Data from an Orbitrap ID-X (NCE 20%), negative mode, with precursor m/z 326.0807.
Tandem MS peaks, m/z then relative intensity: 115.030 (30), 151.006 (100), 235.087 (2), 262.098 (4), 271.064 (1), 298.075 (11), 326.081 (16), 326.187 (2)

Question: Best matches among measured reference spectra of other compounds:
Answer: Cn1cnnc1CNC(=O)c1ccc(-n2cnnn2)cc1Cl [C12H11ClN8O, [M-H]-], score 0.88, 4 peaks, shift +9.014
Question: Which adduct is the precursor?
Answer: [M-H]-
Question: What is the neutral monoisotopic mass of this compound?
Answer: 327.0887
Question: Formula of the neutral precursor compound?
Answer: C16H14ClN5O
Question: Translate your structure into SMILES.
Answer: Cc1cc(C)cc(NC(=O)c2ccc(-n3cnnn3)cc2Cl)c1
